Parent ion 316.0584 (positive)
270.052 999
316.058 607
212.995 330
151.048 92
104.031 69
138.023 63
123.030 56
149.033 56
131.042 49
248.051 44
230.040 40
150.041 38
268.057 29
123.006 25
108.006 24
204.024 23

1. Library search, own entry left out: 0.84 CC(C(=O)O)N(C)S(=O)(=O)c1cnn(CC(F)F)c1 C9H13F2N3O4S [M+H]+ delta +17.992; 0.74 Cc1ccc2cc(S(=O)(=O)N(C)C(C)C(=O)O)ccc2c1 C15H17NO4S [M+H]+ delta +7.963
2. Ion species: [M+H]+
3. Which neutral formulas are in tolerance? C9H12F3N3O4S (+3.4 ppm), C14H10ClN5O2 (-3.7 ppm), C7H15ClF4N3O2P (-4.9 ppm), C10H13F3NO5P (+8.8 ppm); 73 CHNOPSFCl formulas within 10 ppm
4. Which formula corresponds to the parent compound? C9H12F3N3O4S
5. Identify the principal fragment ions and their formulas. 270.052 C8H11F3N3O2S+, 212.995 C5H4F3N2O2S+, 151.048 C5H6F3N2+, 149.033 C5H4F3N2+, 138.023 C3H8NO3S+
6. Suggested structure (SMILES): CC(C(=O)O)N(C)S(=O)(=O)c1c(C(F)(F)F)cnn1C
7. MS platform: Bruker timsTOF Pro 2
8. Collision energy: stepped 20/40/60 eV
9. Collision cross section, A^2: 156.3
